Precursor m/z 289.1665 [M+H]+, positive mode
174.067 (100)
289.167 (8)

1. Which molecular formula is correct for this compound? C15H20N4O2
2. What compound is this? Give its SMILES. CCC1CN(C(=O)c2cnn3c(C)cc(C)nc23)CCO1
3. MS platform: Bruker timsTOF Pro 2
4. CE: 20 eV
5. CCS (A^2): 164.8
